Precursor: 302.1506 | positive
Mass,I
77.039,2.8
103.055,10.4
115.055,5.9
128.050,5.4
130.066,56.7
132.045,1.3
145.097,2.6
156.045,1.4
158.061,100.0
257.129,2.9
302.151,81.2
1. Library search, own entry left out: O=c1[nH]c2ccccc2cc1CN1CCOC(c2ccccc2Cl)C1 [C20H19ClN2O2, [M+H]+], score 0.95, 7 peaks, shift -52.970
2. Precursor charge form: [M+H]+
3. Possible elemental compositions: C16H19N3O3 (+2.3 ppm), C15H24ClNO3 (-3.8 ppm), C14H16FN7 (-6.0 ppm), C9H16FN9O2 (+7.4 ppm); 30 CHNOPSFCl formulas within 10 ppm
4. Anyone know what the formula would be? C16H19N3O3
5. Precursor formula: C16H20N3O3+
6. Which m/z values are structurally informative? 77.039 = phenyl
7. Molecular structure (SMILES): NC(=O)C1(O)CCCN(Cc2cc3ccccc3[nH]c2=O)C1
8. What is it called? 3-hydroxy-1-[(2-oxo-1,2-dihydroquinolin-3-yl)methyl]piperidine-3-carboxamide
9. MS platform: Bruker timsTOF Pro 2
10. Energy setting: 20/40/60 eV combined
11. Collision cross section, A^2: 168.9
